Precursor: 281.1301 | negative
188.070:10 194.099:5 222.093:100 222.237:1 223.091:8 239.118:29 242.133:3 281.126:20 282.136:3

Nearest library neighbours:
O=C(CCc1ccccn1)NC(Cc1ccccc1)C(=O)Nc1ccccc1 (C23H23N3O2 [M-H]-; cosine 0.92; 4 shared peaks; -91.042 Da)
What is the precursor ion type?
[M-H]-
Identify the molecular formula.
C17H18N2O2
2D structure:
CC(=O)NC(Cc1ccccc1)C(=O)Nc1ccccc1
Instrument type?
Bruker timsTOF Pro 2
Which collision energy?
20 eV
Collision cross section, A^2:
190.0
